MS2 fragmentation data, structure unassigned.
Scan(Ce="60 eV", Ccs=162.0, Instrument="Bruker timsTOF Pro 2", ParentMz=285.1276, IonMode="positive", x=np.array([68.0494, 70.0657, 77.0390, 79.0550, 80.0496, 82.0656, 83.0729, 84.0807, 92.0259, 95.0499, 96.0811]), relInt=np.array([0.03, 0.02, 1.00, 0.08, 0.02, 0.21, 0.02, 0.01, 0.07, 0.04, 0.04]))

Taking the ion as [M+H]+, the neutral mass is 285.1276 - 1.0073 = 284.1203 Da.
formula_candidates=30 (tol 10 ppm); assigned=C13H20N2O3S; error=+3.0 ppm; rdbe=5
Candidate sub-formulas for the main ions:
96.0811 C6H10N+, loss of C7H11NO3S
95.0499 C6H7O+, loss of C7H14N2O2S
92.0259 C6H4O+, loss of C7H17N2O2S
82.0656 C5H8N+, loss of C8H13NO3S
79.0550 C6H7+, loss of C7H14N2O3S
77.0390 C6H5+, loss of C7H16N2O3S; phenyl
Product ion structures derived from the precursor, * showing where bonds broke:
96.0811 *CCC(C*)CNC
95.0499 *Oc1ccccc1*
92.0259 *Oc1ccccc1*
82.0656 *CC1CCN(*)C1
Spectrum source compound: CNCC1CCN(S(=O)(=O)c2ccccc2OC)C1, C13H20N2O3S.
